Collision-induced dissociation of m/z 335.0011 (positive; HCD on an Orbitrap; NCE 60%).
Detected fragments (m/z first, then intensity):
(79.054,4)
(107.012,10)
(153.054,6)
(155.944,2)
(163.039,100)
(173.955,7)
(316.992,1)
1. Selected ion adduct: [M+H]+
2. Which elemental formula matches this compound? C14H11BrN2O3
3. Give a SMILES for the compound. O=C(Nc1ccc(Br)cn1)c1ccc2c(c1)OCCO2
4. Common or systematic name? N-(5-bromopyridin-2-yl)-2,3-dihydro-1,4-benzodioxine-6-carboxamide
